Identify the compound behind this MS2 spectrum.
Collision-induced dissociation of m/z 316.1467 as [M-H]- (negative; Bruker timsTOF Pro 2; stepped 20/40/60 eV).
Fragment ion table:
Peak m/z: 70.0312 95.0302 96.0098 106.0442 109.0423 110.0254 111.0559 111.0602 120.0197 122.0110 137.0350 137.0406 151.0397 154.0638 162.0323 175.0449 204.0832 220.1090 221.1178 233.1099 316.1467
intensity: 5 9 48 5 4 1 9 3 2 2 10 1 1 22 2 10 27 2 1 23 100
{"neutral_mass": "317.1540", "precursor_ion": "C17H19FN3O2-", "fragments": "233.1099 C13H14FN2O-, 204.0832 C12H11FNO-, 175.0449 C10H6FNO-, 154.0638 C6H8N3O2-, 137.0350 C6H5N2O2-, 111.0559 C5H7N2O-, 95.0302 C6H4F-, 70.0312 C3H4NO-", "formula": "C17H20FN3O2", "rdbe": "9", "groups": "urea, benzene ring, aryl fluoride", "smiles": "Cc1cc(CNC(=O)NC2(c3ccc(F)cc3)CCCC2)on1"}
